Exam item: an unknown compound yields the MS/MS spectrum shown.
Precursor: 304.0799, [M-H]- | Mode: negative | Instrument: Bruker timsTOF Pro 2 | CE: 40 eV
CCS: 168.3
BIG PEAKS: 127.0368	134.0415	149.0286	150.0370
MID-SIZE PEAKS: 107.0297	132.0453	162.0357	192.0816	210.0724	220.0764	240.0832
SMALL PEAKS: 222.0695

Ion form [M-H]-; neutral M computed as 304.0799 + 1.0073 = 305.0872.
Of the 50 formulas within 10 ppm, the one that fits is C16H13F2NO3 (+2.7 ppm, RDBE 10).
Fragment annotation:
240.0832 C15H11FNO-, loss of CHFO2
220.0764 C15H10NO-, loss of CH2F2O2
210.0724 C14H9FN-, loss of C2H3FO3
162.0357 C9H5FNO-, loss of C7H7FO2
149.0286 C8H4FNO-, loss of C8H8FO2
134.0415 C8H5FN-, loss of C8H7FO3
132.0453 C8H6NO-, loss of C8H6F2O2
127.0368 C7H5F2-, loss of C9H7NO3
107.0297 C7H4F-, loss of C9H8FNO3
Substructure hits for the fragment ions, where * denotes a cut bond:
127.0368 *Cc1ccc(F)cc1F
This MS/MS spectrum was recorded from O=C(Cc1ccc(F)cc1F)NCc1cccc(C(=O)O)c1, which has the formula C16H13F2NO3.
